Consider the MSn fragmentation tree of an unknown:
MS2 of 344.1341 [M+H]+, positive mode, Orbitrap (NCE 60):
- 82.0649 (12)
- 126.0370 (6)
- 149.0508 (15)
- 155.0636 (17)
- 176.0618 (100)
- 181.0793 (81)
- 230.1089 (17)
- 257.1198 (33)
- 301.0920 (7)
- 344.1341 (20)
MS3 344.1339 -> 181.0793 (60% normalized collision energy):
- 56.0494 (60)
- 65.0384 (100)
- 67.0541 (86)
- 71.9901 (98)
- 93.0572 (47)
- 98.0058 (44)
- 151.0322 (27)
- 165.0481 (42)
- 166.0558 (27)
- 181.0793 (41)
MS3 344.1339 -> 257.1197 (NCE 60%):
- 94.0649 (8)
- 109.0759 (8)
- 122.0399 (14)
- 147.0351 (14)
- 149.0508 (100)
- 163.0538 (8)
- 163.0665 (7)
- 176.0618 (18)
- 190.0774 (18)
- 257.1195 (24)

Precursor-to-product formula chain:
C17H19FN5S+ -(C8H6FN3)-> C9H13N2S+
Question: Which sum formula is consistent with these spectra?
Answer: C17H18FN5S
Question: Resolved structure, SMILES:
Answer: CCc1nnc(C2CCN(c3ncnc4ccc(F)cc34)CC2)s1
